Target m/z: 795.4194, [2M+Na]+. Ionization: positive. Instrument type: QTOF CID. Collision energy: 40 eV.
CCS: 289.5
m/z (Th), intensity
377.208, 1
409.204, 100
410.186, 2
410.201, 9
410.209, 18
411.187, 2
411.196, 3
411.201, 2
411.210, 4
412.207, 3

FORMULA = C21H30N4OS
PRECURSOR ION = C42H60N8NaO2S2+
FRAGMENTS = 409.204 C21H30N4NaOS+
